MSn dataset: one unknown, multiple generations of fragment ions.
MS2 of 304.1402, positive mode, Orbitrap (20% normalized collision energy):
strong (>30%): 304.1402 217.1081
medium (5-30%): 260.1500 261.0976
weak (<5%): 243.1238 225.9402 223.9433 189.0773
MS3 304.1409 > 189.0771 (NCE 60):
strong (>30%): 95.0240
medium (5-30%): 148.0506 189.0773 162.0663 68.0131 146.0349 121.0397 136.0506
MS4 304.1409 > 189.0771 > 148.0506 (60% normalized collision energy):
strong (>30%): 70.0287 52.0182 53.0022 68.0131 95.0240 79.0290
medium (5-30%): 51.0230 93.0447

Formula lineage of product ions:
C14H18N5O3+ -(C5H9NO2)-> C9H9N4O+ -(C2H3N)-> C7H6N3O+
1. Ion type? [M+H]+
2. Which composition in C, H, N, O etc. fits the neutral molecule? C14H17N5O3
3. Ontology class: Organoheterocyclic compounds > Diazinanes > Piperazines
4. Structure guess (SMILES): CCn1cc(C(=O)O)c(=O)c2cnc(N3CCNCC3)nc21
5. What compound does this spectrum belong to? pipemidic acid
